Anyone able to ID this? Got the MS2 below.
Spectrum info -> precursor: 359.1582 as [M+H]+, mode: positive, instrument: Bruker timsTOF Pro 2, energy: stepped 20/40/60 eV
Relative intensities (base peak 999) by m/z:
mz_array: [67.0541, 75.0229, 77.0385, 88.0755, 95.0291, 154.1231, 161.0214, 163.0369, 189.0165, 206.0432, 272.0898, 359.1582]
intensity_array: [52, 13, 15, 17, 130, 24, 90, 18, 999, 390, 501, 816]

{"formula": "C17H21F3N2O3", "smiles": "c1cc(C(=O)NC2CCCC2N2CCC(O)C2)ccc1OC(F)(F)F", "name": "N-[(1R,2S)-2-(3-hydroxypyrrolidin-1-yl)cyclopentyl]-4-(trifluoromethoxy)benzamide"}
